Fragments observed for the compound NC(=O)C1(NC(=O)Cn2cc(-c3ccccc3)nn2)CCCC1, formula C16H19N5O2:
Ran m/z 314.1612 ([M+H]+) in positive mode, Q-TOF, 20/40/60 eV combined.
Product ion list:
strong (>30%): 84.081 96.081 241.134 269.140
medium (5-30%): 91.054 184.112 213.139
CCS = 178.4
